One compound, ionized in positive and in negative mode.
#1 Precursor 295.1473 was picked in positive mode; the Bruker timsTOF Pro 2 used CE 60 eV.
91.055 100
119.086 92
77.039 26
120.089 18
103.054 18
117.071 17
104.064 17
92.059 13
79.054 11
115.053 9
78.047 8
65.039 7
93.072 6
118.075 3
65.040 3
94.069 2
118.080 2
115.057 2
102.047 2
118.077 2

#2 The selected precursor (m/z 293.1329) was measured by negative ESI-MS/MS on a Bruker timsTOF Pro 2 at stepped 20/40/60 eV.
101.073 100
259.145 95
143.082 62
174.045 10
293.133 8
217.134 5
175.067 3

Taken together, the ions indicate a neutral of 294.1400 from 295.1473 as [M+H]+; 294.1402 from 293.1329 as [M-H]-.
formula	C15H22N2O2S
fragments	from the [M+H]+ precursor, 119.086 C9H11+, 117.071 C9H9+, 103.054 C8H7+, 91.055 C7H7+, 77.039 C6H5+
smiles	CC(=O)NCCNC(=O)CSCc1cc(C)ccc1C
name	2-{[(2,5-dimethylphenyl)methyl]sulfanyl}-N-(2-acetamidoethyl)acetamide
